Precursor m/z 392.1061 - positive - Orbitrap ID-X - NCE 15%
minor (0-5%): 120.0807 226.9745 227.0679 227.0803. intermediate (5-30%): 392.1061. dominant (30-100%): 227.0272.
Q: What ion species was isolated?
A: [M+H]+
Q: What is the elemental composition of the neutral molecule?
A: C21H17N3O3S
Q: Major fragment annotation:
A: 227.0272 C12H7N2OS+; 120.0807 C8H10N+
Q: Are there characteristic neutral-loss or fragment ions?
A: 120.0807 = phenylalanine immonium
Q: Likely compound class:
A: Carboxylic acids and derivatives / Amino acids, peptides, and analogues
Q: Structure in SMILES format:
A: O=C(NC(Cc1ccccc1)C(=O)O)c1ccc2nc(-n3cccc3)sc2c1
